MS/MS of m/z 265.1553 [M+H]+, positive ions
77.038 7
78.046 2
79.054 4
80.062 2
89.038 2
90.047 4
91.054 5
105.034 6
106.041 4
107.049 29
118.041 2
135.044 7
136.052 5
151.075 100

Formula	C14H20N2O3
Smiles	COc1ccc(CNC(=O)NCC2CC2)cc1OC
Instrument	Bruker timsTOF Pro 2
Collision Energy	20/40/60 eV combined
Ccs	163.8
